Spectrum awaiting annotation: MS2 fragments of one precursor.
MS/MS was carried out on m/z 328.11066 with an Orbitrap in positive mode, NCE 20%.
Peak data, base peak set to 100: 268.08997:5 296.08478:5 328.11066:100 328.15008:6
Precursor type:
[M+H]+
Neutral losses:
CH4O (methanol) to 296.08478
Provide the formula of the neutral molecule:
C17H17N3O2S
Can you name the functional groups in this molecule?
ester; methoxy; thioether; benzene ring; pyrazole; pyrimidine
Write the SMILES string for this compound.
COC(=O)CSc1cc(C)nc2c(-c3ccccc3)c(C)nn12
